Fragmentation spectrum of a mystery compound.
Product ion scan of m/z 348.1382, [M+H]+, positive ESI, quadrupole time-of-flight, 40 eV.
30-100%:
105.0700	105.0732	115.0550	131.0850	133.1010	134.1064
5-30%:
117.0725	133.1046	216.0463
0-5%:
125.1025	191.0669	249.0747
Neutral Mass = 347.1304
Precursor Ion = C17H22N3O3S+
Fragments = 133.1010 C10H13+, 131.0850 C10H11+, 115.0550 C9H7+, 105.0700 C8H9+
Formula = C17H21N3O3S
Rdbe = 9
Groups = urea; benzene ring; pyridine
Smiles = c1c(C(C)NC(=O)Nc2cc(S(C)(=O)=O)ccn2)ccc(C)c1C
